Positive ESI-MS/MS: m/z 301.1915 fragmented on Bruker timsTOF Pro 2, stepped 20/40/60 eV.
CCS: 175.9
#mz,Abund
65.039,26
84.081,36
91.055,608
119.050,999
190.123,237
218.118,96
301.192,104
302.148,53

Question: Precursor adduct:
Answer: [M+H-H2O]+
Question: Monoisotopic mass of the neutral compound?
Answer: 318.1943
Question: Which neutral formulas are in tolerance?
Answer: C11H26N8OS (-0.8 ppm), C18H26N2O3 (+1.4 ppm), C15H27FN2O4 (-2.2 ppm), C18H26F4 (-7.2 ppm), C16H25F3N2O (+9.1 ppm); 18 CHNOPSFCl formulas within 10 ppm
Question: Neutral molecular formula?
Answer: C18H26N2O3
Question: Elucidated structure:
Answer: Cc1ccccc1C(=O)NC(C(=O)NCC(O)C1CC1)C(C)C
